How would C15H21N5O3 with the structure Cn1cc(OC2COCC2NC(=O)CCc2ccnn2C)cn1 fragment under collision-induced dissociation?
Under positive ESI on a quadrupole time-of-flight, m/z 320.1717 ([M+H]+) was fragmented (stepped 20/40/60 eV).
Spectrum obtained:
320.1726 100 C15H22N5O3+
184.1088 17 C8H14N3O2+
167.0824 11 C8H11N2O2+
154.0981 3 C7H12N3O+
137.0717 18 C7H9N2O+
111.0560 3 C5H7N2O+
109.0766 24 C6H9N2+
99.0558 6 C4H7N2O+
95.0610 34 C5H7N2+
CCS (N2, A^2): 167.0
